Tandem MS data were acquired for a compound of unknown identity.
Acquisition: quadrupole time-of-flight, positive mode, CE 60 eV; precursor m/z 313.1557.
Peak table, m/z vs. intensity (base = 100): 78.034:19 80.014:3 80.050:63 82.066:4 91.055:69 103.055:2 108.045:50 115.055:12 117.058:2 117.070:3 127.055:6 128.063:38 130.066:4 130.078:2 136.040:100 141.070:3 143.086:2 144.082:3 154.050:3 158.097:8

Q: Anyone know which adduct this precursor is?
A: [M+H]+
Q: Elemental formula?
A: C18H20N2O3
Q: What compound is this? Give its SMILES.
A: O=C(c1coc(C2CC2)n1)N1CCC(CO)(c2ccccc2)C1
